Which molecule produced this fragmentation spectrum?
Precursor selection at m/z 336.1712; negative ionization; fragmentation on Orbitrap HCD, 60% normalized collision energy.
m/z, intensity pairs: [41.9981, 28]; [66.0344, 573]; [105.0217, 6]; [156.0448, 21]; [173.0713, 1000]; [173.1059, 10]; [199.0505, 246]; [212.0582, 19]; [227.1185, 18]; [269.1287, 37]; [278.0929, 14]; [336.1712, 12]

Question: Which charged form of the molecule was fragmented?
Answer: [M-H]-
Question: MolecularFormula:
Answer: C20H23N3O2
Question: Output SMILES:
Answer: Cc1cc(=O)[nH]c2cc(NC(=O)C(CC(C)C)n3cccc3)ccc12
